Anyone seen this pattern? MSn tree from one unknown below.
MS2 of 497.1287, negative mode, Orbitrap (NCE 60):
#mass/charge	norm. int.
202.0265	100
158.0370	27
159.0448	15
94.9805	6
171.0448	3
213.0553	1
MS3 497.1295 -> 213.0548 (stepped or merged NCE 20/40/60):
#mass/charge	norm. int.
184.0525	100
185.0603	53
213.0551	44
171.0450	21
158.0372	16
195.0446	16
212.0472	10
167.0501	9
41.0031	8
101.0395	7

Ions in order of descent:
C22H25O13- -(C9H16O10)-> C13H9O3-
{"adduct": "[M-H]-", "formula": "C22H26O13", "smiles": "O=C(O)c1cc(OC2OC(COC3OCC(O)C(O)C3O)C(O)C(O)C2O)c2ccccc2c1O"}
